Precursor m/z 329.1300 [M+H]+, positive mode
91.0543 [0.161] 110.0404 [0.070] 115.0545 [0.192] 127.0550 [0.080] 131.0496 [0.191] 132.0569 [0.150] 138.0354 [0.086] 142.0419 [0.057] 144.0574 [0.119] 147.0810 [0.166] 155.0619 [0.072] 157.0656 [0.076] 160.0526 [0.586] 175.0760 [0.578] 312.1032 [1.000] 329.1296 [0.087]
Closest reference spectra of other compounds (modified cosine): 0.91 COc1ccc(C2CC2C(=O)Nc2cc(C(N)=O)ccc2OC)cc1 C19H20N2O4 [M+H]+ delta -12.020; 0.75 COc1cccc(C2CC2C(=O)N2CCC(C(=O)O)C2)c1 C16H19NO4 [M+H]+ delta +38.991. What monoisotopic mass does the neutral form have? 328.1223. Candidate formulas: C18H17FN2O3 (+1.2 ppm), C15H18F2N2O4 (-2.3 ppm), C16H14F2N6 (-6.3 ppm); 59 CHNOPSFCl formulas within 10 ppm. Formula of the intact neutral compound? C18H17FN2O3. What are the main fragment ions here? 312.1032 C18H15FNO3+; 147.0810 C10H11O+; 131.0496 C9H7O+; 115.0545 C9H7+; 91.0543 C7H7+. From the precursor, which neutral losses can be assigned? H3N (ammonia) to 312.1032. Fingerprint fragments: 91.0543 = benzyl/tropylium. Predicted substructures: amide, methoxy, benzene ring, aryl fluoride. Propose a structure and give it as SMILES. c1(F)ccc(NC(=O)C2CC2c2cccc(OC)c2)cc1C(N)=O. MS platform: Bruker timsTOF Pro 2. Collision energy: 20/40/60 eV combined. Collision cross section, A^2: 169.7.
